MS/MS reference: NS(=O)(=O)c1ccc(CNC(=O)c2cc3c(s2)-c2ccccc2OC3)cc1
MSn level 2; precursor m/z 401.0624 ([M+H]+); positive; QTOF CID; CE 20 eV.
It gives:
215.0166 8 C12H7O2S+
277.0690 2
292.0786 3 C18H14NOS+
320.0749 100 C19H14NO2S+
322.0735 10
336.0701 4
384.0369 27 C19H14NO4S2+
386.0361 5 C18H14N2O4S2+
401.0633 82 C19H17N2O4S2+
